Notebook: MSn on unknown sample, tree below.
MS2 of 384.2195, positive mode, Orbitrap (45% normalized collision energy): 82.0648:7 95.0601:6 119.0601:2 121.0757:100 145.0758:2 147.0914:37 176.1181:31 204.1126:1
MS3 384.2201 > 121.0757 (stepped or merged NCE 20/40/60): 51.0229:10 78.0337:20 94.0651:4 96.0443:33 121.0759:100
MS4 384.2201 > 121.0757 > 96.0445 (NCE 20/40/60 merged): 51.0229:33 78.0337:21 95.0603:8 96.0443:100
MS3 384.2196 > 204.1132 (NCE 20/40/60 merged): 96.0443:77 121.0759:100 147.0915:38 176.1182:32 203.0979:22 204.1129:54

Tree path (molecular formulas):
C21H27FN5O+ -(C14H18FN3O)-> C7H9N2+
C21H27FN5O+ -(C10H13FN2)-> C11H14N3O+
Adduct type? [M+H]+. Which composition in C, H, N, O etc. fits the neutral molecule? C21H26FN5O. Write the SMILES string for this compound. CN1CCCN(C(=O)CN2CCN(c3ccccn3)CC2)c2ccc(F)cc21.
